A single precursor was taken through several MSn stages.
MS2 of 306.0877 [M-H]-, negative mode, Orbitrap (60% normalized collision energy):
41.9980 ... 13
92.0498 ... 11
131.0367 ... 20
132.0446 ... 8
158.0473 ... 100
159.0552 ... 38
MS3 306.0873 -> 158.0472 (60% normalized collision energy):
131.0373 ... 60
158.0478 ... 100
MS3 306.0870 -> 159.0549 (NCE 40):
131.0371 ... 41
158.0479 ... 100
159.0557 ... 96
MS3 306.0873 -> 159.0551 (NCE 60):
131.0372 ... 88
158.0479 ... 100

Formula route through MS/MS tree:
C17H12N3O3- -(C8H5NO2)-> C9H7N2O-
{"formula": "C17H13N3O3", "smiles": "c12cc3c(cc1nc(N)c(C(=O)Nc1ccccc1)c2)OCO3", "name": "6-amino-N-phenyl[1,3]dioxolo[4,5-g]quinoline-7-carboxamide"}
